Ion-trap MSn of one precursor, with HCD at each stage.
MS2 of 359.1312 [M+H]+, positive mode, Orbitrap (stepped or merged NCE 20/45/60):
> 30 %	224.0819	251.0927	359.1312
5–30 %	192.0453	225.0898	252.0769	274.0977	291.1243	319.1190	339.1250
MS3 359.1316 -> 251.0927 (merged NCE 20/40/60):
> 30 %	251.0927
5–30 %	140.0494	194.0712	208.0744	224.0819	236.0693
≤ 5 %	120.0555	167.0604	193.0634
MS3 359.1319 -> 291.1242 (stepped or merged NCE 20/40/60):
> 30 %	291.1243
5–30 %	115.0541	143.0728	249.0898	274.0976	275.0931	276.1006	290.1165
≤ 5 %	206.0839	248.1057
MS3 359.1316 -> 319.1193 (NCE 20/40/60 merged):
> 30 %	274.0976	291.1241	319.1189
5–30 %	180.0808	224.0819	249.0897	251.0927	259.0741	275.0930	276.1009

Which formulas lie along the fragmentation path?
C18H17F2N4O2+ -(C4H6F2O)-> C14H11N4O+
C18H17F2N4O2+ -(CH2F2O)-> C17H15N4O+
C18H17F2N4O2+ -(F2H2)-> C18H15N4O2+
Composition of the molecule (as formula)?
C18H16F2N4O2
Resolved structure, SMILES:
Cn1c(=O)[nH]c2ncc(-c3cccc(C(=O)NC4(C(F)F)CC4)c3)cc21
